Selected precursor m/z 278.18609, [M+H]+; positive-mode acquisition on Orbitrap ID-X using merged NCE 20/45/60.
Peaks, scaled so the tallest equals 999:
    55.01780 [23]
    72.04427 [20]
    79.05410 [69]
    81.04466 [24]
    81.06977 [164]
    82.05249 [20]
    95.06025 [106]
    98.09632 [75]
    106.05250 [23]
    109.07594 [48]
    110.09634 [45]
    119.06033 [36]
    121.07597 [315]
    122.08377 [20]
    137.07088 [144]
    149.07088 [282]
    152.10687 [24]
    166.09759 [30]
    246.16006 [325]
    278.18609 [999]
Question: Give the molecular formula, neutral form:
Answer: C15H23N3O2
Question: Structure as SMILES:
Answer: COC1(CNC(=O)C2CCc3nccn3C2)CCCC1
